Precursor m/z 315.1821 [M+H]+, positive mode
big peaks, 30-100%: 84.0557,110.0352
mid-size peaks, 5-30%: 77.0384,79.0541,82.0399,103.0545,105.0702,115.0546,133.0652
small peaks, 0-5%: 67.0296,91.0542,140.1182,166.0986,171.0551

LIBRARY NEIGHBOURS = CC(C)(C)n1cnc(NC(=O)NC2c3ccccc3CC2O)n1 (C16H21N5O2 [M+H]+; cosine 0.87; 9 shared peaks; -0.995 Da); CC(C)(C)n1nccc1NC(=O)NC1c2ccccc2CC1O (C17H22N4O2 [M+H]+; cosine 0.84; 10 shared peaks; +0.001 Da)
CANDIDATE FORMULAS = C17H22N4O2 (+1.7 ppm), C14H23FN4O3 (-1.9 ppm), C13H28ClFN2O3 (-7.7 ppm); 28 CHNOPSFCl formulas within 10 ppm
FORMULA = C17H22N4O2
FRAGMENTS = 133.0652 C9H9O+, 110.0352 C4H4N3O+, 105.0702 C8H9+, 84.0557 C3H6N3+, 82.0399 C3H4N3+
DIAGNOSTIC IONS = 91.0542 = benzyl/tropylium, 77.0384 = phenyl
SMILES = CCCCn1nccc1NC(=O)NC1c2ccccc2CC1O
INSTRUMENT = Bruker timsTOF Pro 2
COLLISION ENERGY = 60 eV
CCS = 171.8
